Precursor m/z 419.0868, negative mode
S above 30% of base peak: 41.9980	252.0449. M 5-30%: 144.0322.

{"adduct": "[M-H]-", "candidate_formulas": "C26H16N2O2S (+2.0 ppm), C16H14F2N8O2S (+2.9 ppm), C18H20N4O4S2 (+3.5 ppm); 130 CHNOPSFCl formulas within 5 ppm", "formula": "C18H20N4O4S2", "diagnostic_ions": "41.9980 = cyanate", "rdbe": "11", "groups": "amide; sulfonamide; benzene ring; thiophene", "name": "5-[4-(DIMETHYLSULFAMOYL)PHENYL]-N-[1-(THIOPHEN-2-YL)PROPYL]-1,3,4-OXADIAZOLE-2-CARBOXAMIDE", "smiles": "CCC(NC(=O)c1nnc(-c2ccc(S(=O)(=O)N(C)C)cc2)o1)c1cccs1", "instrument": "Orbitrap ID-X", "collision_energy": "merged NCE 15/20/60"}
